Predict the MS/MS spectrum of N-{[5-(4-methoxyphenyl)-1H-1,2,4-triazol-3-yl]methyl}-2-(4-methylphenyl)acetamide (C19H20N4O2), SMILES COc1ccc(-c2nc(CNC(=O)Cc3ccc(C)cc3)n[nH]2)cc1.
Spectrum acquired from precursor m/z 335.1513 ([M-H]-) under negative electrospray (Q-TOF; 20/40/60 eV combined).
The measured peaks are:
strong (>30%): 118.0301 188.0709 203.0940 [C10H11N4O-] 335.1507 [C19H19N4O2-]
medium (5-30%): 320.1274 [C18H16N4O2-]
Collision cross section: 203.3
